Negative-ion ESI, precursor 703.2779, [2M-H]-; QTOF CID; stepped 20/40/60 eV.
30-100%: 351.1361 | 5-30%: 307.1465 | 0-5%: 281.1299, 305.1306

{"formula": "C20H20N2O4", "precursor_ion": "C40H39N4O8-", "smiles": "CN(C)C(=O)c1cccc(C(=O)Nc2ccc(C3CC3C(=O)O)cc2)c1"}
